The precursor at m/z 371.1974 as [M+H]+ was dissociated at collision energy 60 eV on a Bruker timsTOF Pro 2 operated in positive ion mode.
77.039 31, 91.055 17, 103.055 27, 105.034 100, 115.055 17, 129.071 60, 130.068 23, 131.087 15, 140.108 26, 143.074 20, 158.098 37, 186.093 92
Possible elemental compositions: C21H26N2O4 (+2.3 ppm), C20H31ClO4 (-2.6 ppm), C18H27F5O2 (-8.1 ppm); 59 CHNOPSFCl formulas within 10 ppm
Molecular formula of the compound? C21H26N2O4
Formula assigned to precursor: C21H27N2O4+
Which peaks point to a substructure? 77.039 = phenyl
What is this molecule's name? 3-{1-[4-(5-phenyl-1,3-oxazol-2-yl)butanoyl]piperidin-2-yl}propanoic acid
Proposed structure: O=C(O)CCC1CCCCN1C(=O)CCCc1ncc(-c2ccccc2)o1
